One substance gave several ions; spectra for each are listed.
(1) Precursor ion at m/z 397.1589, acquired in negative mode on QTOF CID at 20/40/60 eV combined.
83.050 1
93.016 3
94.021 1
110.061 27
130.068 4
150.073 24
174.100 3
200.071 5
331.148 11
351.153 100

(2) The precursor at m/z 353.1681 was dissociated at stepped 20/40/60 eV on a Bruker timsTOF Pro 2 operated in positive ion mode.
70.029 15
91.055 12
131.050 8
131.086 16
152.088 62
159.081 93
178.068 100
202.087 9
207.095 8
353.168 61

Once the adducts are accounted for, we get 352.1607 from 397.1589 as [M+HCOO]-, 352.1608 from 353.1681 as [M+H]+.
formula: C18H22F2N2O3
fragments: from the [M+H]+ precursor, 178.068 C7H10F2NO2+, 159.081 C11H11O+, 152.088 C6H12F2NO+, 91.055 C7H7+, 70.029 C3H4NO+
smiles: Cc1oc2ccccc2c1CCNC(=O)N1CCOC(C)(C(F)F)C1
